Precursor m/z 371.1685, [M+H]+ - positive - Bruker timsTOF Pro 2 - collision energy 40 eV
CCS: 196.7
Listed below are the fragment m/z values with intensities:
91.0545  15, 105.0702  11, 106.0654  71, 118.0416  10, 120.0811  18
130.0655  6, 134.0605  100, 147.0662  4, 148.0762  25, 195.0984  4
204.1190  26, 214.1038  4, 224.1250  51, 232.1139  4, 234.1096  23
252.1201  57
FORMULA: C20H20F2N4O
SMILES: N(CC1CCC(F)(F)C1)C(=O)c1ccc(Cn2nnc3ccccc32)cc1
NAME: 4-[(1H-1,2,3-benzotriazol-1-yl)methyl]-N-[(3,3-difluorocyclopentyl)methyl]benzamide
